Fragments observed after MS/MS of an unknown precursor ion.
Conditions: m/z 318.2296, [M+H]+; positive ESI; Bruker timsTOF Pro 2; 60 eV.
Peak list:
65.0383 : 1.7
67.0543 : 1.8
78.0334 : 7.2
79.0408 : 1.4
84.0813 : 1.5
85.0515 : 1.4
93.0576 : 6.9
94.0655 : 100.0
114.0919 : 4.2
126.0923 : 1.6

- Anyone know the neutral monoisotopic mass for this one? 317.2216
- Report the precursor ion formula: C17H28N5O+
- Which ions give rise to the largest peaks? 94.0655 C6H8N+, 93.0576 C6H7N+, 78.0334 C5H4N+
- Composition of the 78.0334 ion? C5H4N+
- Name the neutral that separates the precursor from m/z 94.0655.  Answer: C11H20N4O
- Which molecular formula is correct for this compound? C17H27N5O
- Rings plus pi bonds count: 7
- Which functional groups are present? secondary amine; tertiary amine; morpholine; imidazole
- Annotation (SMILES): CCN1CCOC(CNCc2ccn(C)c2)C1c1nccn1C
